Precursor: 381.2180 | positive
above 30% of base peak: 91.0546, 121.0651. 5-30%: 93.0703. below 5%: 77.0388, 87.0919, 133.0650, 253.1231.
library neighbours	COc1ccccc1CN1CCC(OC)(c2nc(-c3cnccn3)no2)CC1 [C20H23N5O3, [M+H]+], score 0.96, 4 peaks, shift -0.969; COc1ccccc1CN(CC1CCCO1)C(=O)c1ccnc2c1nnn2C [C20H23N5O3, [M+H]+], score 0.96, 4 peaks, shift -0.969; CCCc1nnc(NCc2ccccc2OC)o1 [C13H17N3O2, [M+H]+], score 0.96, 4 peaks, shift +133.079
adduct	[M+H]+
neutral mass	380.2100
formula	C23H28N2O3
diagnostic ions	91.0546 = benzyl/tropylium
smiles	N1(C(=O)CC2CCOc3ccccc32)CCN(Cc2ccccc2OC)CC1
name	2-(3,4-dihydro-2H-1-benzopyran-4-yl)-1-{4-[(2-methoxyphenyl)methyl]piperazin-1-yl}ethan-1-one
instrument	Bruker timsTOF Pro 2
collision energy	40 eV
ccs	188.7
